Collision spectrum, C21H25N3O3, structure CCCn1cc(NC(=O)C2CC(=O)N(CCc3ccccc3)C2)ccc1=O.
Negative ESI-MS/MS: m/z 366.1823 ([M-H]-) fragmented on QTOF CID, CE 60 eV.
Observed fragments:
tall: [108.0329 [C5H4N2O-] / 135.0203 [C6H3N2O2-]]
medium: [98.0248 [C4H4NO2-] / 107.0251 [C5H3N2O-] / 120.0461 [C7H6NO-] / 162.0428 [C8H6N2O2-] / 163.0513 [C8H7N2O2-] / 190.0752 [C10H10N2O2-] / 205.0984 [C11H13N2O2-]]
short: [109.0407 [C5H5N2O-] / 110.0247 [C5H4NO2-] / 132.0455 [C8H6NO-] / 147.0561 [C8H7N2O-] / 151.0871 [C8H11N2O-] / 161.0355 [C8H5N2O2-] / 191.0460 [C9H7N2O3-] / 233.0929 [C12H13N2O3-]]
CCS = 198.9
